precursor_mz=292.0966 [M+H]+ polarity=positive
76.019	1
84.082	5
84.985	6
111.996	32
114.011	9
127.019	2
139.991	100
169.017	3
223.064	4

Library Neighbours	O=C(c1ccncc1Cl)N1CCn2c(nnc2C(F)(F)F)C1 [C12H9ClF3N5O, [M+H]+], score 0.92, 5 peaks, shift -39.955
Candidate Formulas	C16H15F2NS (0.0 ppm), C13H14ClN5O (+2.2 ppm), C12H14N5O2P (+2.8 ppm), C8H14ClF4N5 (+6.7 ppm), C7H19Cl2N5O3 (+9.7 ppm); 43 CHNOPSFCl formulas within 10 ppm
Formula	C13H14ClN5O
Precursor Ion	C13H15ClN5O+
Smiles	O=C(c1ccncc1Cl)N1CCCC(n2ccnn2)C1
Instrument	Bruker timsTOF Pro 2
Collision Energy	40 eV
Ccs	163.6
